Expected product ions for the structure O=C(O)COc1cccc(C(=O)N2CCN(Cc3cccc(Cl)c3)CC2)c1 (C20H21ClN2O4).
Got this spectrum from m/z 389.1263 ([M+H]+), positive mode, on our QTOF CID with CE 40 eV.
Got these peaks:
```
1) m=93.034 h=35 = C6H5O+
2) m=109.029 h=53
3) m=123.045 h=22 = C7H7O2+
4) m=125.016 h=115 = C7H6Cl+
5) m=151.039 h=158 = C8H7O3+
6) m=179.035 h=1000 = C9H7O4+
```
CCS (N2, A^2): 195.7
